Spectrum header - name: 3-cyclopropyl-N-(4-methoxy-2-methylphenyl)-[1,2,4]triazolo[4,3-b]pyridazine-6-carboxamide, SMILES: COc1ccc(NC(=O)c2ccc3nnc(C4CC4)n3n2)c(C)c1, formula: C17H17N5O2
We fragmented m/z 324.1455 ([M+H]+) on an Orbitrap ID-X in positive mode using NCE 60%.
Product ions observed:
strong (>30%): 136.0757 [C8H10NO+]
medium (5-30%): 93.0572 [C6H7N+] 121.0520 [C7H7NO+] 161.0822 [C8H9N4+]
weak (<5%): 56.0494 79.0289 106.0650 [C7H8N+] 151.0614
